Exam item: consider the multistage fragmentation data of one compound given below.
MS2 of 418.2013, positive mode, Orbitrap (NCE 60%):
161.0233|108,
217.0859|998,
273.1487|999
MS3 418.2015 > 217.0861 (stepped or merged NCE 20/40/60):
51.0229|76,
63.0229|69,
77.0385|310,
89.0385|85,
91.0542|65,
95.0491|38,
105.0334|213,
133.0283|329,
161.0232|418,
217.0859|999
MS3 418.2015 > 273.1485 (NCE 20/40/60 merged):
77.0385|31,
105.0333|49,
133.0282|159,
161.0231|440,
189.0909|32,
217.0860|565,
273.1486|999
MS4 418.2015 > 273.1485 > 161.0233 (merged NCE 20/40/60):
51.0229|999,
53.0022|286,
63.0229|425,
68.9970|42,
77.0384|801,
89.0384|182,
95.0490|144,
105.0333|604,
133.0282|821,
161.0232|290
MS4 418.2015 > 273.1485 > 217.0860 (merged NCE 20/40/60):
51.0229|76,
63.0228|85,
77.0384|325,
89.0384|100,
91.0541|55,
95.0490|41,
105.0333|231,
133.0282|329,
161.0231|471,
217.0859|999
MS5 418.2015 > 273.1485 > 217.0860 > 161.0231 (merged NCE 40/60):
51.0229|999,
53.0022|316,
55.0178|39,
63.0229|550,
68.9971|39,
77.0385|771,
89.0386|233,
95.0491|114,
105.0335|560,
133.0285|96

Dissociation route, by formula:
C26H28NO4+ -(C13H15NO)-> C13H13O3+
C26H28NO4+ -(C9H7NO)-> C17H21O3+ -(C4H8)-> C13H13O3+ -(C4H8)-> C9H5O3+
Which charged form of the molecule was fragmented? [M+H]+
Top-ranked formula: C26H27NO4
Which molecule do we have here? 3,3,6,6-tetramethyl-9-(2-oxo-1,2-dihydro-3-quinolinyl)-3,4,5,6,7,9-hexahydro-1H-xanthene-1,8(2H)-dione
Output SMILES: C12=C(CC(C)(C)CC1=O)OC1=C(C(=O)CC(C)(C)C1)C2c1cc2ccccc2[nH]c1=O
